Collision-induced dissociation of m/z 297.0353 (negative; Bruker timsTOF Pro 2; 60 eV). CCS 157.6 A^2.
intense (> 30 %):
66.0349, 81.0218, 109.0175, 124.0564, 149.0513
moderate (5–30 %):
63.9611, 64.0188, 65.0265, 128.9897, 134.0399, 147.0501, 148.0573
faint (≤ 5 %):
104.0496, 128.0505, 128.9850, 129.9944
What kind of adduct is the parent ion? [M-H]-
Which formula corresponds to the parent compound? C12H11FN2O4S
Any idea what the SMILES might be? Cc1cc(F)ccc1NS(=O)(=O)c1c[nH]c(C(=O)O)c1
Title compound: 4-[(4-fluoro-2-methylphenyl)sulfamoyl]-1H-pyrrole-2-carboxylic acid
